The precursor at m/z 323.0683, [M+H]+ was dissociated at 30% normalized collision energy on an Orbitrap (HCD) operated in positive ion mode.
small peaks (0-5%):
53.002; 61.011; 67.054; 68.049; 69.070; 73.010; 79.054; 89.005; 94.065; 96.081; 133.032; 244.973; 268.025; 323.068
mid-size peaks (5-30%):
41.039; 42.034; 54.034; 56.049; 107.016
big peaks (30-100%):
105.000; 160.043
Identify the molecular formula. C12H13F3N2O3S
Give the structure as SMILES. FC(F)(F)c1cc(OC2CN(S(=O)(=O)C3CC3)C2)ccn1
